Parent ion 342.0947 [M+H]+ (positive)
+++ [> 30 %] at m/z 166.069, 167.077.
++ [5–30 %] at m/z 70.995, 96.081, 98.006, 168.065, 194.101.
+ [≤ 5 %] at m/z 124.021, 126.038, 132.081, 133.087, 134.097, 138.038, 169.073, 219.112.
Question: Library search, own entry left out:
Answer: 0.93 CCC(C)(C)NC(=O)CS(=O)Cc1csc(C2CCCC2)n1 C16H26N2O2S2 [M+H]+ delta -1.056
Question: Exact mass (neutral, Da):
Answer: 341.0868
Question: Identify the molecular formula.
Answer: C14H19N3O3S2
Question: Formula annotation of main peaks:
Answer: 167.077 C9H13NS+, 166.069 C9H12NS+, 98.006 C4H4NS+
Question: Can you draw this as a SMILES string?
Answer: Cc1noc(C(C)S(=O)(=O)Cc2csc(C3CCCC3)n2)n1
Question: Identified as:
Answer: 5-{1-[(2-cyclopentyl-1,3-thiazol-4-yl)methanesulfonyl]ethyl}-3-methyl-1,2,4-oxadiazole
Question: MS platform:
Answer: Bruker timsTOF Pro 2
Question: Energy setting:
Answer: 40 eV
Question: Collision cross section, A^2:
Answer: 173.0
